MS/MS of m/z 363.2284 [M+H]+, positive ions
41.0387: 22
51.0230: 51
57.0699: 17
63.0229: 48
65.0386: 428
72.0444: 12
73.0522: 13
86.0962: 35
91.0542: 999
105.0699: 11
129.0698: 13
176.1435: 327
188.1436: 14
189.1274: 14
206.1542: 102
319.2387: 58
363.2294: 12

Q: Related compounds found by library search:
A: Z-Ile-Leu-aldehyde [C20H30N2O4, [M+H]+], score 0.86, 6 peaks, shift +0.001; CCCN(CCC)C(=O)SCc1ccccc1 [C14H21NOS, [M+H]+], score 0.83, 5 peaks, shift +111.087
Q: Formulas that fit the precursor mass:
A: C20H30N2O4 (+1.6 ppm), C18H32F2N2OS (+2.2 ppm), C15H31ClN6O2 (+3.9 ppm); 14 CHNOPSFCl formulas within 5 ppm
Q: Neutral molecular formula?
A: C20H30N2O4
Q: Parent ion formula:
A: C20H31N2O4+
Q: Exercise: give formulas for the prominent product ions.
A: 176.1435 C12H18N+; 91.0542 C7H7+; 65.0386 C5H5+
Q: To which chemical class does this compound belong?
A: Benzenoids / Benzene and substituted derivatives
Q: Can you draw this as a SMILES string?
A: CCCCC(C=O)NC(=O)C(CC(C)C)NC(=O)OCc1ccccc1
Q: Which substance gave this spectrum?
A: calpeptin
Q: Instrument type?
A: Orbitrap ID-X, MSn scans merged into one pseudo-MS2
Q: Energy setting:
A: merged NCE 15/20/40/60
